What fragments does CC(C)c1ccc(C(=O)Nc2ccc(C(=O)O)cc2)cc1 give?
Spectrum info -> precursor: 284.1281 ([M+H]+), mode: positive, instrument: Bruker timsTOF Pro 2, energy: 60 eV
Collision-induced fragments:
* 65.0388, 0.04
* 77.0386, 0.15 C6H5+
* 79.0541, 0.06 C6H7+
* 91.0542, 1.00 C7H7+
* 93.0697, 0.03
* 103.0544, 0.11 C8H7+
* 104.0619, 0.17 C8H8+
* 115.0544, 0.07 C9H7+
* 117.0700, 0.10 C9H9+
* 119.0857, 0.10 C9H11+
* 132.0570, 0.04 C9H8O+
* 147.0806, 0.10 C10H11O+
